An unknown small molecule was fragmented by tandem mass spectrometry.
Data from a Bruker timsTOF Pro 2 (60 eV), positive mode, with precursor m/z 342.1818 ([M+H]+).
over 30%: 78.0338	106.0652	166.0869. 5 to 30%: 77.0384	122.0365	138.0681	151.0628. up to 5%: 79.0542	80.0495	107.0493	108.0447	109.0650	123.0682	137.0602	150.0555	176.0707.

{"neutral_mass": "341.1739", "precursor_ion": "C19H24N3O3+", "fragments": "166.0869 C9H12NO2+; 151.0628 C8H9NO2+; 106.0652 C7H8N+; 78.0338 C5H4N+; 77.0384 C6H5+", "formula": "C19H23N3O3", "groups": "lactam; methoxy; secondary amine; benzene ring; pyridine", "smiles": "COc1cc(OC)cc(N2CCC(NC(C)c3ccccn3)C2=O)c1"}
